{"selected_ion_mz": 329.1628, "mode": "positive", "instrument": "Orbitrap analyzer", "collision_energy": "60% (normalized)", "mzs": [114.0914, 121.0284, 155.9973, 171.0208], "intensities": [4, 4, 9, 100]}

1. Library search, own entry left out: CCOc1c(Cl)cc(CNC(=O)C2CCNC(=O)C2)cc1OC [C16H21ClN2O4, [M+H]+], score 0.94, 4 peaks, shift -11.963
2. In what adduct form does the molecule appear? [M+H]+
3. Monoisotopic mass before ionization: 328.1554
4. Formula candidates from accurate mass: C16H25ClN2O3 (+0.5 ppm), C9H25ClN8OS (-1.6 ppm), C12H26FN2O5P (-2.5 ppm); 20 CHNOPSFCl formulas within 5 ppm
5. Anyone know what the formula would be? C16H25ClN2O3
6. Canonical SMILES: CCOc1c(Cl)cc(CNCCN2CCOCC2)cc1OC
